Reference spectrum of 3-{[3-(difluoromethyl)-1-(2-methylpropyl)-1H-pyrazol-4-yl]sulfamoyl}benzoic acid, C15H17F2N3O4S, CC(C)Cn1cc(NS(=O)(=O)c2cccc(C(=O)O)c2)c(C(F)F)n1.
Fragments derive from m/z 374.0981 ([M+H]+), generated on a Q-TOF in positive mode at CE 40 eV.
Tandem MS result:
mass = { 170.072,196.051,121.027,168.995,113.039,170.001,216.054,111.042,127.059,150.080,116.052,125.006,124.049,252.114,158.063,158.073,153.035,188.048,162.037,253.117 };
ab = { 100,38,35,30,24,24,13,12,10,9,9,8,8,7,7,6,6,6,6,5 };
Ion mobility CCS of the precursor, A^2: 257.3
